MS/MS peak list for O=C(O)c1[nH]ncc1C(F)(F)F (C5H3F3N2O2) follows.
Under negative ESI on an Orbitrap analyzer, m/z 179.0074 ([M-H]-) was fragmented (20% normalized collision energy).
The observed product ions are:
88.000	375
108.006	249
135.017	999
